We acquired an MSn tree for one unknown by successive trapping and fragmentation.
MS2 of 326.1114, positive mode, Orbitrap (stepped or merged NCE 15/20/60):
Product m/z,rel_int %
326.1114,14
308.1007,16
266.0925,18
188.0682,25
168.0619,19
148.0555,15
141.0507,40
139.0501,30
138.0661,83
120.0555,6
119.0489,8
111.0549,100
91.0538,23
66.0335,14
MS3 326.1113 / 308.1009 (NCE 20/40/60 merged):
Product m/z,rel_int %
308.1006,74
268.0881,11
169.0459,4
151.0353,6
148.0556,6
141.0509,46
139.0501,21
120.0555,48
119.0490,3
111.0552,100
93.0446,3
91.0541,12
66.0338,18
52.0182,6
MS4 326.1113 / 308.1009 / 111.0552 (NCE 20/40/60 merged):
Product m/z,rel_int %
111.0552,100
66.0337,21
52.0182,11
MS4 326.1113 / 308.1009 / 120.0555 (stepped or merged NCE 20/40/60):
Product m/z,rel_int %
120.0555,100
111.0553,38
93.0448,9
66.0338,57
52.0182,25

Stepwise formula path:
C15H15F3N3O2+, minus H2O gives C15H13F3N3O+, minus C9H7F3O gives C6H6N3+
Question: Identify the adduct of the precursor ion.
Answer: [M+H]+
Question: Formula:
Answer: C15H14F3N3O2
Question: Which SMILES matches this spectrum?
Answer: Cc1cnc(C(=O)NC(CO)c2ccccc2C(F)(F)F)cn1
